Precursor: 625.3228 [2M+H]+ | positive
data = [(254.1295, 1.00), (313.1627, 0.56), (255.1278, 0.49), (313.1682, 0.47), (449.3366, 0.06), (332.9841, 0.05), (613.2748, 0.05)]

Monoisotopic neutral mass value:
312.1586
Best-fit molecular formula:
C17H20N4O2
Parent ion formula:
C34H41N8O4+
Main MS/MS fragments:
254.1295 C15H16N3O+
Functional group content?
amide, benzene ring, piperidine, pyrazole
What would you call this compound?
3-(1-acetylpiperidin-3-yl)-1-phenyl-1H-pyrazole-4-carboxamide
Top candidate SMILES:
CC(=O)N1CCCC(c2nn(-c3ccccc3)cc2C(N)=O)C1
Instrument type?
Bruker timsTOF Pro 2
Energy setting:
40 eV
Collision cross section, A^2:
269.9
